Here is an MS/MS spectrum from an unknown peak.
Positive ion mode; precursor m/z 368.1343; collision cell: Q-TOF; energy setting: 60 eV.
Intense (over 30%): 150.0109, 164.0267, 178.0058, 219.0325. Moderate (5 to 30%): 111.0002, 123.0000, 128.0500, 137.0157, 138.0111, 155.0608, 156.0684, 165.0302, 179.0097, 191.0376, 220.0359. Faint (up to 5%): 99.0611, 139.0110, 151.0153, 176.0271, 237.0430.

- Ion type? [M+H]+
- What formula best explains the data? C18H20ClF2N3O
- Proper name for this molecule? 2-(3-chlorophenyl)-N-(4,4-difluorocyclohexyl)-N,5-dimethyl-1H-imidazole-4-carboxamide
- Give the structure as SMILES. Cc1[nH]c(-c2cccc(Cl)c2)nc1C(=O)N(C)C1CCC(F)(F)CC1
